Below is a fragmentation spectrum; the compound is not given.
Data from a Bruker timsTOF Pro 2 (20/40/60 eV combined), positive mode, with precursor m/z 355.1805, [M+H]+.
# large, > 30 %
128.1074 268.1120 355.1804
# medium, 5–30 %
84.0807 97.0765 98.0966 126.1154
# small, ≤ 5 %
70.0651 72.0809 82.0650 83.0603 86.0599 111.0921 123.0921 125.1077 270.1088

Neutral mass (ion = [M+H]+): 355.1805 - 1.0073 = 354.1732 Da.
50 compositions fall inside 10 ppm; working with C16H26N4O3S (+1.9 ppm; RDBE 6).
Going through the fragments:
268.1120 C12H18N3O2S+, loss of morpholine (C4H9NO)
128.1074 C7H14NO+, loss of C9H13N3O2S
126.1154 C7H14N2+, loss of C9H13N2O3S
97.0765 C5H9N2+, loss of C11H18N2O3S
84.0807 C5H10N+, loss of C11H17N3O3S
Each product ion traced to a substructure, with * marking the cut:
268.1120 *CC(C)N1CCN(S(=O)(=O)c2cccnc2)CC1
128.1074 *C(C)CN1CCOCC1
126.1154 *CC(C)N1CCN(*)CC1
The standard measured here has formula C16H26N4O3S and structure CC(CN1CCOCC1)N1CCN(S(=O)(=O)c2cccnc2)CC1.
